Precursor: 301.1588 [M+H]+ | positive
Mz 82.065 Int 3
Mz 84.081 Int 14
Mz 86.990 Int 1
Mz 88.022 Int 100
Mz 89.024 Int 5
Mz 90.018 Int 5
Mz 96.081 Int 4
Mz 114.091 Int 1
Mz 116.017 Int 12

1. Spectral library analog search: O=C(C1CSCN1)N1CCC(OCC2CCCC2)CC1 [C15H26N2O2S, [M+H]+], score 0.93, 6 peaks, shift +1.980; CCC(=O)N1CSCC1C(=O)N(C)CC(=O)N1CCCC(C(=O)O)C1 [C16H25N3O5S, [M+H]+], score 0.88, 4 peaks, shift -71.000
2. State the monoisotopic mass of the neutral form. 300.1508
3. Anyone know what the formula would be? C14H24N2O3S
4. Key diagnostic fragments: 84.081 = tetrahydropyridinium (piperidine type)
5. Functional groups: amide, lactam, thioether, piperidine
6. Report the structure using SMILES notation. CC(C)COC1CCN(C(=O)CN2CSCC2=O)CC1
7. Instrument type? Bruker timsTOF Pro 2
8. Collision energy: 60 eV
9. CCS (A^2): 174.4
